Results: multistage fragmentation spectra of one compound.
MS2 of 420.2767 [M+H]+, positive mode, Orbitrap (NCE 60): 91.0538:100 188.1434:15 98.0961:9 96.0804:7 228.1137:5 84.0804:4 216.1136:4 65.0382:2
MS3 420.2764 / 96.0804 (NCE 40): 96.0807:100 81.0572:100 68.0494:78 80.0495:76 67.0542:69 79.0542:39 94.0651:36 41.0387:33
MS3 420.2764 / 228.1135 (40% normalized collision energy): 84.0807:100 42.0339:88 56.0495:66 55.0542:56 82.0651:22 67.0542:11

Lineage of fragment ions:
C25H34N5O+, minus C19H24N4O gives C6H10N+
C25H34N5O+, minus C12H20N2 gives C13H14N3O+
1. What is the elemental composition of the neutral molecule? C25H33N5O
2. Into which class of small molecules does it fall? Piperidines / Benzylpiperidines
3. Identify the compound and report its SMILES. CC1CN(CC2CCN(Cc3ccccc3)CC2)C(=O)N(c2cccc(C(=N)N)c2)C1
